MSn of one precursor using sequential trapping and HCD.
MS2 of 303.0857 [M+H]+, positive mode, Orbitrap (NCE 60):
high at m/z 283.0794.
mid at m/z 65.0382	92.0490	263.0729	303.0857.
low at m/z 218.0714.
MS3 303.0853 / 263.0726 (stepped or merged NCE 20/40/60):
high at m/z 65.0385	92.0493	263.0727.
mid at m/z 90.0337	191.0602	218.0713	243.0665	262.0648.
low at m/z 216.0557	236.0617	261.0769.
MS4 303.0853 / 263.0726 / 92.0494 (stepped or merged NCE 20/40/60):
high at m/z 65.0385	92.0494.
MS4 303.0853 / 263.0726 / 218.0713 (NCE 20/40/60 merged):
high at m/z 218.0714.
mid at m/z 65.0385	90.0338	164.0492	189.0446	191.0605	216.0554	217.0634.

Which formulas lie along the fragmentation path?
C15H10F3N4+, minus F2H2 gives C15H8FN4+, minus CFN gives C14H8N3+
formula	C15H9F3N4
smiles	FC(F)(F)c1nc2ccc(-c3nc4ccccc4[nH]3)cc2[nH]1
name	2-(trifluoromethyl)-5,2'-bis(1H-benzimidazole)
